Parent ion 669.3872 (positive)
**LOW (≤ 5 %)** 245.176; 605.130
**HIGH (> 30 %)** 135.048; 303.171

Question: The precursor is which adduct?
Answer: [2M+H]+
Question: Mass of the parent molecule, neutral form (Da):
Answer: 334.1893
Question: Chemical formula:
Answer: C18H26N2O4
Question: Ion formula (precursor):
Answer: C36H53N4O8+
Question: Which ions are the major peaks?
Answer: 303.171 C17H23N2O3+
Question: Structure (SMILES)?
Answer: N1(C(=O)c2ccc(OC)cc2)CCCN(C(=O)C(C)(C)OC)CC1
Question: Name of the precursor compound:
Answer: 2-methoxy-1-[4-(4-methoxybenzoyl)-1,4-diazepan-1-yl]-2-methylpropan-1-one
Question: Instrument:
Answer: Bruker timsTOF Pro 2
Question: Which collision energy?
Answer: 40 eV
Question: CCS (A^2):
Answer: 244.3
